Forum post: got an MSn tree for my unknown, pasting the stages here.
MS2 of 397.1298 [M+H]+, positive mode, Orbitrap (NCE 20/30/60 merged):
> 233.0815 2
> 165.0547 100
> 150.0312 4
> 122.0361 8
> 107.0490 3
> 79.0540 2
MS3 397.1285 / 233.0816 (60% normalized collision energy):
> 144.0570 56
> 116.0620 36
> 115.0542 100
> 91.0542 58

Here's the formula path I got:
C22H21O7+, minus C9H8O3 gives C13H13O4+
Question: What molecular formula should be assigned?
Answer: C22H20O7
Question: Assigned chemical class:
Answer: Organoheterocyclic compounds > Azaphilones
Question: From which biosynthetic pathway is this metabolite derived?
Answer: Polyketides; Chromanes
Question: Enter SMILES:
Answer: CC=CC1=CC2=CC(=O)C(C)(OC(=O)c3c(C)cc(O)cc3OC)C(=O)C2=CO1
Question: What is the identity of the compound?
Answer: [7-methyl-6,8-dioxo-3-[(E)-prop-1-enyl]isochromen-7-yl] 4-hydroxy-2-methoxy-6-methylbenzoate
